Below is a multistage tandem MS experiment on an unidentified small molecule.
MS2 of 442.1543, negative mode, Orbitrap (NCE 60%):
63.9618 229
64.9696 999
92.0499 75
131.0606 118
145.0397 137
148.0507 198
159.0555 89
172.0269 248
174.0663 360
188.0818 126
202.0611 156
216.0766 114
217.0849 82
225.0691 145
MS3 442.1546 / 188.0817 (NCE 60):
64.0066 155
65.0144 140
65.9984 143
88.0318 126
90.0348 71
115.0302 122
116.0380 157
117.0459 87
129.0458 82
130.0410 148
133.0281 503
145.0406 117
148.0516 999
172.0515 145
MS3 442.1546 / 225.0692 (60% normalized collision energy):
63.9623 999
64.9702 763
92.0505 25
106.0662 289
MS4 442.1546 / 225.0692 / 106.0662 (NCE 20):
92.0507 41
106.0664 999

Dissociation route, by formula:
C21H24N5O4S-, minus C11H11N3O2 gives C10H13N2O2S-, minus C3H5NO2S gives C7H8N-
How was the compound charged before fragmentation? [M-H]-. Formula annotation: C21H25N5O4S. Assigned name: N,N-DIMETHYL-5-{5-METHYL-4-[(4-PHENYLPIPERAZIN-1-YL)SULFONYL]FURAN-2-YL}-1H-PYRAZOLE-4-CARBOXAMIDE. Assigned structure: Cc1oc(-c2[nH]ncc2C(=O)N(C)C)cc1S(=O)(=O)N1CCN(c2ccccc2)CC1.
